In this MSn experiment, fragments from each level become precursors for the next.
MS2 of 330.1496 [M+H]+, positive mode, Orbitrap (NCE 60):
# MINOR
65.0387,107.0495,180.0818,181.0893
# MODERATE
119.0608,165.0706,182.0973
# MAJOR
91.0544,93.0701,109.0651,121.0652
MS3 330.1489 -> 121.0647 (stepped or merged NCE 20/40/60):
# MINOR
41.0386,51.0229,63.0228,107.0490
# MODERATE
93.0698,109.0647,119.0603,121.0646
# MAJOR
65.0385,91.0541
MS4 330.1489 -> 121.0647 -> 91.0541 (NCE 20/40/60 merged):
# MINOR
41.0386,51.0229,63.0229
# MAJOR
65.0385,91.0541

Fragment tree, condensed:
C22H20NO2+ -(C14H11NO)-> C8H9O+ -(CH2O)-> C7H7+
Anyone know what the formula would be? C22H19NO2
Annotation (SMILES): COc1ccccc1CC(=O)Nc1ccc2c(c1)Cc1ccccc1-2
